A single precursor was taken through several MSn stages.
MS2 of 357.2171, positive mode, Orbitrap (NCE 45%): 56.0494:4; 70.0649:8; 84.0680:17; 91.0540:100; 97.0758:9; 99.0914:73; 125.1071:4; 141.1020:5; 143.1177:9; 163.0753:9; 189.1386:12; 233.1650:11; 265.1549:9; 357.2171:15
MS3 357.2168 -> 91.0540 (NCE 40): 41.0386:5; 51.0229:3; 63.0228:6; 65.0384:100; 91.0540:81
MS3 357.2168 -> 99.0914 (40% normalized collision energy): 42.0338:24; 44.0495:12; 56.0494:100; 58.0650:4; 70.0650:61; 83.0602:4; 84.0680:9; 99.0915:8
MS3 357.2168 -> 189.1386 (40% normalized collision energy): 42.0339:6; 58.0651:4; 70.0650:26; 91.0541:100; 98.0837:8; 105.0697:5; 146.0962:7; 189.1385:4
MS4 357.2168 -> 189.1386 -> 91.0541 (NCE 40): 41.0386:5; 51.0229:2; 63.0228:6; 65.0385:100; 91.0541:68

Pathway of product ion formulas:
C21H29N2O3+ -(C14H22N2O3)-> C7H7+
C21H29N2O3+ -(C16H18O3)-> C5H11N2+
C21H29N2O3+ -(C9H12O3)-> C12H17N2+ -(C5H10N2)-> C7H7+
- Which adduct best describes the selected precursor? [M+H]+
- Composition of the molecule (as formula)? C21H28N2O3
- Resolved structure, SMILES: COc1cccc(OCC(O)CN2CCN(Cc3ccccc3)CC2)c1
